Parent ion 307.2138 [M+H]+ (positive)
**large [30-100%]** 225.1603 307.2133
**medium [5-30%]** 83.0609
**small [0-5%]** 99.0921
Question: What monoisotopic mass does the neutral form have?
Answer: 306.2056
Question: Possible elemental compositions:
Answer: C13H27FN4O3 (-0.6 ppm), C16H26N4O2 (+3.1 ppm), C11H27ClN8 (+5.9 ppm), C11H24F2N8 (-8.7 ppm); 11 CHNOPSFCl formulas within 10 ppm
Question: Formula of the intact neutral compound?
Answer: C16H26N4O2
Question: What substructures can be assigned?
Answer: amide, tertiary amine, piperazine, imidazole
Question: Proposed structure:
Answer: n1ccn(C)c1C1CN(C(=O)CC2CCCCO2)CCN1C
Question: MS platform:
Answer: Bruker timsTOF Pro 2
Question: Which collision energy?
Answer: 20 eV
Question: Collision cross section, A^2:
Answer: 166.1
